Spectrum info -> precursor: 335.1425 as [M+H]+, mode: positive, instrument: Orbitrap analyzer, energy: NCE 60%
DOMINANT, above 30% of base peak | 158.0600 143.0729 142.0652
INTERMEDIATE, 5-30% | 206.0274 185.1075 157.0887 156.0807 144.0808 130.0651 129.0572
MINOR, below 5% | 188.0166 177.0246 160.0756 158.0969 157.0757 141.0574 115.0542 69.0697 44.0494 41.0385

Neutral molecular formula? C17H22N2O3S. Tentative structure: CCC1(C)COCCN1S(=O)(=O)c1c(C)ccc2ncccc12.
